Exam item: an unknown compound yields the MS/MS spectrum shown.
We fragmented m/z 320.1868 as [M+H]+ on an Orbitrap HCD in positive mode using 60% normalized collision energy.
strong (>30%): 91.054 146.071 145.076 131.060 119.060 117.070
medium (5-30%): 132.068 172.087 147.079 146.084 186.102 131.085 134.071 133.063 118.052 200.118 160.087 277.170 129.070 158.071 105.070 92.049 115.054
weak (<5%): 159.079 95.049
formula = C19H21N5
smiles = c1ccc(CC2CCN(c3nnnn3-c3ccccc3)CC2)cc1
